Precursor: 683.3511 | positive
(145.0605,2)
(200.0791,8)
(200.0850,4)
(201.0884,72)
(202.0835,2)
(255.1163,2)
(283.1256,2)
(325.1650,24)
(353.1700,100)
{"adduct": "[2M+Na]+", "formula": "C16H22N6O2", "fragments": "353.1700 C16H22N6NaO2+; 201.0884 C9H9N6+; 200.0791 C9H11N3NaO+", "groups": "lactam, alcohol, pyrazole", "smiles": "Cn1cc(N2CCCC(n3cc(CC(O)C4CC4)nn3)C2=O)cn1", "instrument": "Bruker timsTOF Pro 2", "collision_energy": "60 eV", "ccs": "247.5"}
